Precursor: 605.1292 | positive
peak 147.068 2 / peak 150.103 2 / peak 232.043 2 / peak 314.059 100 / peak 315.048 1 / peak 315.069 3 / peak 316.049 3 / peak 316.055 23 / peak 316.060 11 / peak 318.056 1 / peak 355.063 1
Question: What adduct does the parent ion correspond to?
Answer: [2M+Na]+
Question: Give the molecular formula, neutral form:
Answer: C12H18ClNO3S
Question: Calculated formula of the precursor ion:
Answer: C24H36Cl2N2NaO6S2+
Question: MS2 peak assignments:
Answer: 314.059 C12H18ClNNaO3S+
Question: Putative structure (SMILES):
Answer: c1(C)c(Cl)cccc1S(=O)(=O)NC(CC)CCO
Question: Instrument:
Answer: Bruker timsTOF Pro 2
Question: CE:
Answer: 40 eV
Question: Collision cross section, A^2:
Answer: 237.1
